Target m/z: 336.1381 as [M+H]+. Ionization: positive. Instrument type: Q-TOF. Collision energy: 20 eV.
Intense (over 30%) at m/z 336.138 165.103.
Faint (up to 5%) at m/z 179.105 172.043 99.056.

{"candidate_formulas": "C16H21N3O3S (+1.4 ppm), C18H22ClNO3 (+6.0 ppm), C16H24ClF2NS (+6.6 ppm); 57 CHNOPSFCl formulas within 10 ppm", "formula": "C16H21N3O3S", "fragments": "165.103 C9H13N2O+; 99.056 C4H7N2O+", "smiles": "c1ccc(S(=O)(=O)NC2CCC(Cc3nnc(C)o3)C2)c(C)c1"}
